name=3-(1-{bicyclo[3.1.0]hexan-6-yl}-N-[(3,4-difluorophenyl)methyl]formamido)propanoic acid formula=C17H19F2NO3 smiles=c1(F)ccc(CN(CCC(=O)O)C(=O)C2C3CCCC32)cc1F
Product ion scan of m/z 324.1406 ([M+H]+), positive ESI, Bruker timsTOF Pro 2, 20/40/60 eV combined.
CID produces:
strong (>30%): 81.070 [C6H9+] 109.066
medium (5-30%): 79.055 [C6H7+] 127.036 [C7H5F2+] 216.084 [C10H12F2NO2+] 324.141 [C17H20F2NO3+]
weak (<5%): 77.039 [C6H5+] 156.063 [C8H8F2N+] 198.073 [C10H10F2NO+] 306.131 [C17H18F2NO2+]
CCS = 173.5
